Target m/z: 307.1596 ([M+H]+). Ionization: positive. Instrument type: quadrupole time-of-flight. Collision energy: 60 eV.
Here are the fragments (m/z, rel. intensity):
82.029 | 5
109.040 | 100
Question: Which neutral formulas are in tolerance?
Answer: C15H22N4OS (+2.9 ppm), C20H19FN2 (-3.0 ppm), C13H24FN2O3P (+4.8 ppm); 26 CHNOPSFCl formulas within 10 ppm
Question: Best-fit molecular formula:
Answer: C15H22N4OS
Question: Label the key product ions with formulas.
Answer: 109.040 C5H5N2O+
Question: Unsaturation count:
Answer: 7
Question: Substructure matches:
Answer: amide, pyrazole, thiazole
Question: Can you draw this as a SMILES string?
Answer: CCc1cnc(CN(C)C(=O)c2cn(C(C)C)nc2C)s1
